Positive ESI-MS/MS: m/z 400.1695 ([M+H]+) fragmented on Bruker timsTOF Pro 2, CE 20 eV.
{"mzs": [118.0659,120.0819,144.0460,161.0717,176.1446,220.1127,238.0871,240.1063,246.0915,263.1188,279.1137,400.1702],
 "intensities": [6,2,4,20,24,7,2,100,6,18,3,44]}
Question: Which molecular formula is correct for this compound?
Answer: C21H25N3O3S
Question: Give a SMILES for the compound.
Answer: CCN(CC)S(=O)(=O)c1ccc(C(C)NC(=O)c2cc3ccccc3[nH]2)cc1
Question: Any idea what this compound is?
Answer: N-{1-[4-(diethylsulfamoyl)phenyl]ethyl}-1H-indole-2-carboxamide
